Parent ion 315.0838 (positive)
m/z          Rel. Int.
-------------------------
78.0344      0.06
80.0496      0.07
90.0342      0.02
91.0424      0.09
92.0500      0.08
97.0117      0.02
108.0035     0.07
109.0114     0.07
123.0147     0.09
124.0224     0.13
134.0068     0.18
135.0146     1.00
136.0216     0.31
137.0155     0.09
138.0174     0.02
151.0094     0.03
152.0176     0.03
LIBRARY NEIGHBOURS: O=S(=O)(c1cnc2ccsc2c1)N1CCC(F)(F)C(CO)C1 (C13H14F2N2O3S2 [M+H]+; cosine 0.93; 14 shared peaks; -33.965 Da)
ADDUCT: [M+H]+
FORMULA: C13H18N2O3S2
PRECURSOR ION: C13H19N2O3S2+
FRAGMENTS: 135.0146 C7H5NS+; 134.0068 C7H4NS+; 80.0496 C5H6N+
SMILES: CCCCN(CCO)S(=O)(=O)c1cnc2ccsc2c1
INSTRUMENT: Bruker timsTOF Pro 2
COLLISION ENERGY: 60 eV
CCS: 171.4
